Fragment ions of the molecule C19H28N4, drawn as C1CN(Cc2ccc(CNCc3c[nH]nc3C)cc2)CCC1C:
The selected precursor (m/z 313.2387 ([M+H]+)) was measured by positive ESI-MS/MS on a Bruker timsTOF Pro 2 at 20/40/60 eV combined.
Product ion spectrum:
{"ions": [[77.0388,4,"C6H5+"],[91.0545,5,"C7H7+"],[93.0701,9,"C7H9+"],[95.0607,100,"C5H7N2+"],[105.0702,5,"C8H9+"],[119.0730,3,"C8H9N+"],[120.0812,34,"C8H10N+"],[132.0813,3,"C9H10N+"],[185.1076,3,"C12H13N2+"],[187.1236,6,"C12H15N2+"],[214.1344,18,"C13H16N3+"],[313.2394,93,"C19H29N4+"]]}
CCS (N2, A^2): 171.8
